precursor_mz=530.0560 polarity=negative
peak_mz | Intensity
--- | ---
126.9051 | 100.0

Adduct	[M-H]-
Neutral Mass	531.0631
Formula	C21H21F3IN3O2
Diagnostic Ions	126.9051 = iodide
Class	Benzenoids > Benzene and substituted derivatives > Benzoic acids and derivatives
Name	Cobimetinib
Smiles	O=C(c1ccc(F)c(F)c1Nc1ccc(I)cc1F)N1CC(O)(C2CCCCN2)C1
Instrument	Orbitrap ID-X
Collision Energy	60% (normalized)
